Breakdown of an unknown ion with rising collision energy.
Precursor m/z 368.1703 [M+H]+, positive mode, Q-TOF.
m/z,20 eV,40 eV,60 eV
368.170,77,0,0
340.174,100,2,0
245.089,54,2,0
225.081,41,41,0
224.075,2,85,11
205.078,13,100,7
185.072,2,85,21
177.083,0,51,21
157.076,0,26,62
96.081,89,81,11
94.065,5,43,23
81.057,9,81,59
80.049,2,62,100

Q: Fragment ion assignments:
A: 340.174 C16H21F3N5+, 245.089 C11H12F3N2O+, 205.078 C11H10FN2O+, 185.072 C11H9N2O+, 157.076 C10H9N2+
Q: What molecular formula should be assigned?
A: C17H20F3N5O
Q: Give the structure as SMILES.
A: CC(C)n1cc(CN2CCNC(=O)C2c2ccccc2C(F)(F)F)nn1
